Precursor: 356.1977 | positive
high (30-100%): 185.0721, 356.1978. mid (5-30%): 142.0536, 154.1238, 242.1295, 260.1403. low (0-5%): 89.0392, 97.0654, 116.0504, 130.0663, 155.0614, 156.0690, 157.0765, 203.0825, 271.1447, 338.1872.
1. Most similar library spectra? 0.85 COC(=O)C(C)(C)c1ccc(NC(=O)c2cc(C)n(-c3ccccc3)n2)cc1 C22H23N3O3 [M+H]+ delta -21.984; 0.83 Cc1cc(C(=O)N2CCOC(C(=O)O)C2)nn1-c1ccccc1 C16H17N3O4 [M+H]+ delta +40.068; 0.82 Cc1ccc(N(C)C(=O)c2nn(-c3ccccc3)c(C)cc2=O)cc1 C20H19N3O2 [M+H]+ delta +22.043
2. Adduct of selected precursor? [M+H]+
3. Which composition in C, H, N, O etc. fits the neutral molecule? C20H25N3O3
4. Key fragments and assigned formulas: 260.1403 C14H18N3O2+, 242.1295 C14H16N3O+, 203.0825 C11H11N2O2+, 185.0721 C11H9N2O+, 154.1238 C9H16NO+, 142.0536 C9H6N2+
5. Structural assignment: Cc1cc(C(=O)N2CC(C)OC3(CCOCC3)C2)nn1-c1ccccc1
6. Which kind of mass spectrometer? Bruker timsTOF Pro 2
7. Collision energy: 20/40/60 eV combined
8. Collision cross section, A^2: 190.4
